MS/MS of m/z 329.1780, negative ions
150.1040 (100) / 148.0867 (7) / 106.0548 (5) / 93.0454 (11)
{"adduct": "[M-H]-", "formula": "C18H23FN4O", "fragments": "150.1040 C8H12N3-; 148.0867 C8H10N3-; 93.0454 C5H5N2-", "smiles": "Cc1ccc(C(C)NC(=O)N2CCC(c3c[nH]cn3)CC2)cc1F", "instrument": "Bruker timsTOF Pro 2", "collision_energy": "stepped 20/40/60 eV", "ccs": "192.6"}
